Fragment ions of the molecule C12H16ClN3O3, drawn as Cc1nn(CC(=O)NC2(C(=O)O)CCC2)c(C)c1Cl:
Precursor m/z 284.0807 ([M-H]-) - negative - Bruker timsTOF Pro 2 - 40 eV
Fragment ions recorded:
BEGIN PEAKS
86.0240   196
96.0447   168
114.0565   999
129.0229   114
143.0376   27
END PEAKS
CCS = 170.3
